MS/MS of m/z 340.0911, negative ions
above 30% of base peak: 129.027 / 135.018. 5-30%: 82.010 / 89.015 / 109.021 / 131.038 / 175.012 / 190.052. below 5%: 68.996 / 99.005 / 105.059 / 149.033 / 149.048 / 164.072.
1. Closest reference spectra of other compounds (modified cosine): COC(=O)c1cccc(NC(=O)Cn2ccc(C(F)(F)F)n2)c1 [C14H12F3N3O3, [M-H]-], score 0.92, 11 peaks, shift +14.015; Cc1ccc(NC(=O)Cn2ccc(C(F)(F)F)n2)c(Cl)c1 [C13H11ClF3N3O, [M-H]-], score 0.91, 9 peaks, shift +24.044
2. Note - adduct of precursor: [M-H]-
3. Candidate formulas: C15H14F3N3O3 (-1.0 ppm), C11H21FN3O4PS (+2.7 ppm), C11H24N3O3PS2 (-3.8 ppm), C15H17F2N3O2S (-7.6 ppm), C9H20F4N3O2PS (+9.9 ppm); 80 CHNOPSFCl formulas within 10 ppm
4. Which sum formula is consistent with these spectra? C15H14F3N3O3
5. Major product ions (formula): 190.052 C10H8NO3-; 175.012 C6H2F3N2O-; 164.072 C9H10NO2-; 149.048 C8H7NO2-; 135.018 C4H2F3N2-; 129.027 C5H3F2N2-; 109.021 C5H2FN2-; 105.059 C7H7N-
6. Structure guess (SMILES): COC(=O)c1ccc(C)c(NC(=O)Cn2ccc(C(F)(F)F)n2)c1
7. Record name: methyl 4-methyl-3-{2-[3-(trifluoromethyl)-1H-pyrazol-1-yl]acetamido}benzoate
8. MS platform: Bruker timsTOF Pro 2
9. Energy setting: 40 eV
10. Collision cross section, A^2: 179.6
